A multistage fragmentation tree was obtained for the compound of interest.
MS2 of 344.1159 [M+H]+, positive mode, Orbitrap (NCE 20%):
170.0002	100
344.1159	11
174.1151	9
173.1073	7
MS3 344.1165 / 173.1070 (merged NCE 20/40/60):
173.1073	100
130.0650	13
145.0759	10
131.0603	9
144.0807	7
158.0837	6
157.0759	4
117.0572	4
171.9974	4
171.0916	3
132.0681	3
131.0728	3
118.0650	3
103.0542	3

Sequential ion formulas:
C18H19ClN3O2+, minus C7H6ClNO2 gives C11H13N2+
Identify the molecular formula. C18H18ClN3O2
Connectivity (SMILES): COc1ncc(C(=O)N2CCN(C3CC3)c3ccccc32)cc1Cl
